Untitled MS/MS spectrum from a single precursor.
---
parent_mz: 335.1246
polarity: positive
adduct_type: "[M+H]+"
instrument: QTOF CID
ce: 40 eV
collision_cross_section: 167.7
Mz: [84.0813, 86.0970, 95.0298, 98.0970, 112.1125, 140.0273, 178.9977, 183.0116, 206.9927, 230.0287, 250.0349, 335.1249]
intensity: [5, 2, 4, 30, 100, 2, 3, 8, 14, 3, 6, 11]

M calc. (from [M+H]+): 335.1246 - 1.0073 = 334.1173 Da
Formula: C14H20F2N2O3S, +3.2 ppm, RDBE 5 (one of 77 candidates at 10 ppm).
Product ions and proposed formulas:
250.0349 C9H10F2NO3S+, loss of piperidine (C5H11N)
230.0287 C9H9FNO3S+, loss of C5H12FN
206.9927 C7H5F2O3S+, loss of C7H16N2
183.0116 C8H7O3S+, loss of C6H14F2N2
112.1125 C7H14N+, loss of C7H7F2NO3S
98.0970 C6H12N+, loss of C8H9F2NO3S
84.0813 C5H10N+, loss of C9H11F2NO3S; tetrahydropyridinium (piperidine type)
Fragmentation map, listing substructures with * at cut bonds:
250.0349 *CCNS(=O)(=O)c1ccccc1OC(F)F
206.9927 *S(=O)(=O)c1ccccc1OC(F)F
112.1125 *CCN1CCCCC1
98.0970 *CN1CCCCC1
Annotated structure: 2-(difluoromethoxy)-N-[2-(piperidin-1-yl)ethyl]benzene-1-sulfonamide (C14H20F2N2O3S), O=S(=O)(NCCN1CCCCC1)c1ccccc1OC(F)F
